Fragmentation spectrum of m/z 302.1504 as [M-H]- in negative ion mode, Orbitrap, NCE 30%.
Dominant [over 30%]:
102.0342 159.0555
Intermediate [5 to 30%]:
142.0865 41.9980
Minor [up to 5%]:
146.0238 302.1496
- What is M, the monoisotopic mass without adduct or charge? 303.1583
- Precursor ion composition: C16H20N3O3-
- Major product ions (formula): 159.0555 C9H7N2O-, 142.0865 C7H12NO2-, 41.9980 CNO-
- Identify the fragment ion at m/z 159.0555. C9H7N2O-
- What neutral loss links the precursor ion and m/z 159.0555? C7H13NO2
- Can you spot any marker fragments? 41.9980 = cyanate
- Which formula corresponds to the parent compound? C16H21N3O3
- What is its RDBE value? 8
- Substructure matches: amide; alcohol; benzene ring
- Any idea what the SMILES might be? CCC(C)C(CO)NC(=O)c1nn(C)c(=O)c2ccccc12
